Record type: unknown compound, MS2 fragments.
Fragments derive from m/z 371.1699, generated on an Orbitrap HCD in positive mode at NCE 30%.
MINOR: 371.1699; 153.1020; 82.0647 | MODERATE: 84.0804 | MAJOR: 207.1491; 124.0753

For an [M+H]+ ion, the uncharged species has mass 371.1699 - 1.0073 = 370.1626 Da.
formula_candidates=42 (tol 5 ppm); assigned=C17H21F3N4O2; error=+2.6 ppm; rdbe=8
Fragment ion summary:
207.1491 C12H19N2O+, loss of C5H3F3N2O
124.0753 C7H10NO+, loss of C10H12F3N3O
84.0804 C5H10N+, loss of C12H12F3N3O2; tetrahydropyridinium (piperidine type)
Fragment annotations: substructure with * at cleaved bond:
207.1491 *C1CCN(Cc2ncoc2C(C)C)CC1
124.0753 *Cc1ncoc1C(C)C
84.0804 *C1CCN(*)CC1
Output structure CC(C)c1ocnc1CN1CCC(Oc2nccc(C(F)(F)F)n2)CC1, formula C17H21F3N4O2.
